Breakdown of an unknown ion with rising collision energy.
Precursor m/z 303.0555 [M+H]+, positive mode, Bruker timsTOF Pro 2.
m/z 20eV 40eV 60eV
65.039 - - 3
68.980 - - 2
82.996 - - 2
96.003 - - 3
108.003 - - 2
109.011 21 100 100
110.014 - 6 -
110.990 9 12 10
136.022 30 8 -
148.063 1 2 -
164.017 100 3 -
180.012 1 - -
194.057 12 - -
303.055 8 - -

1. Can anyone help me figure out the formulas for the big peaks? 164.017 C8H6NOS+, 136.022 C7H6NS+
2. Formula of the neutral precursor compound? C13H10N4O3S
3. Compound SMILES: O=[N+]([O-])c1cccnc1NCc1coc(-c2cccs2)n1
